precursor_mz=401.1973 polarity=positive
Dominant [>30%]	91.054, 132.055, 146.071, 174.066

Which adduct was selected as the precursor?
[M+H]+
Formula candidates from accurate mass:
C24H24N4O2 (+0.2 ppm), C13H29FN6O5S (-1.0 ppm), C15H33ClN4O4S (-2.7 ppm), C13H26F2N6O6 (+4.6 ppm), C19H32F4S2 (+4.7 ppm); 52 CHNOPSFCl formulas within 5 ppm
Which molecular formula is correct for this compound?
C24H24N4O2
Structure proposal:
O=C(CCc1nc2ncccc2[nH]1)N(Cc1ccccc1)CC(O)c1ccccc1
MS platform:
Orbitrap ID-X
Energy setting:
NCE 60
